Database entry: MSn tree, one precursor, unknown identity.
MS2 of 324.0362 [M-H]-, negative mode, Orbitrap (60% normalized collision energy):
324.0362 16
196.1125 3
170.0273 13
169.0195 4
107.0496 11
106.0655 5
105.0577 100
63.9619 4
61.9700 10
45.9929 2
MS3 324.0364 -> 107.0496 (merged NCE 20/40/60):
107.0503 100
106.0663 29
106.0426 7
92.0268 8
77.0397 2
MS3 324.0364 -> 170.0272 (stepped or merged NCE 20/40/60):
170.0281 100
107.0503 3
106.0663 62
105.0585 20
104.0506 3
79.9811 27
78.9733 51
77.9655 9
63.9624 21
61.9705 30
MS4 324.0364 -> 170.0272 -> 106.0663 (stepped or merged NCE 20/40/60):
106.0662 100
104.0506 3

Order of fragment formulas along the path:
C14H14NO4S2- -(C7H6O2S)-> C7H8NO2S-
- So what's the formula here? C14H15NO4S2
- Output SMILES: Cc1ccc(S(=O)(=O)NS(=O)(=O)c2ccc(C)cc2)cc1
